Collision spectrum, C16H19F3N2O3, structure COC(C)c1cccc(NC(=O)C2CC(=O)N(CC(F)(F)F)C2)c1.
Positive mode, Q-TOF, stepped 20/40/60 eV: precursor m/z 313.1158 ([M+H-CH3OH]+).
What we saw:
Tall (above 30% of base peak) at m/z 92.0309 [C3H4F2N+] 112.0372 [C3H5F3N+] 120.0812 [C8H10N+] 166.0481 [C6H7F3NO+] 202.0868 [C12H12NO2+].
Medium (5-30%) at m/z 77.0388 [C6H5+] 103.0547 [C8H7+] 110.0216 [C3H3F3N+] 119.0730 [C8H9N+] 146.0418 148.0762 [C9H10NO+] 156.0813 [C11H10N+] 174.0919 [C11H12NO+] 184.0762 [C12H10NO+] 313.1164 [C15H16F3N2O2+].
